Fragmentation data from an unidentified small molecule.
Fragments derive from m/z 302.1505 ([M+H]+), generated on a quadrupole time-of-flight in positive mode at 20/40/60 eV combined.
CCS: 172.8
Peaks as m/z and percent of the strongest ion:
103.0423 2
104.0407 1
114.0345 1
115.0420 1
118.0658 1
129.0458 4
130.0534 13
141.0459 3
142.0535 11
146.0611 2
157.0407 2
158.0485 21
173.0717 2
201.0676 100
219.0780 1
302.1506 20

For [M+H]+ the neutral molecule weighs 302.1505 - 1.0073 = 301.1432.
Of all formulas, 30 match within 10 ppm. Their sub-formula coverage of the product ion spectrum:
C9H19N9OS -0.3 ppm, 73%
C16H19N3O3 +1.9 ppm, 99%
C8H23N5O5S +4.1 ppm, 62%
C10H20N7O2P +5.4 ppm, 84%
C9H16FN9O2 +7.1 ppm, 92%
Going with C16H19N3O3 here - most fragments fit it, +1.9 ppm off, RDBE 9.
Main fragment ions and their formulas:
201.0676 C11H9N2O2+, loss of C5H11NO
158.0485 C9H6N2O+, loss of C7H14NO2
142.0535 C9H6N2+, loss of C7H14NO3
130.0534 C8H6N2+, loss of C8H14NO3
129.0458 C8H5N2+, loss of C8H15NO3
Cleaved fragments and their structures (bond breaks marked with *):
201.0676 *C(=O)c1ccn(-c2ccc(OC)cc2)n1
158.0485 *Oc1ccc(-n2ccc(*)n2)cc1
142.0535 *c1ccc(-n2ccc(*)n2)cc1
Candidate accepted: COc1ccc(-n2ccc(C(=O)N3CCOCC3C)n2)cc1, C16H19N3O3.
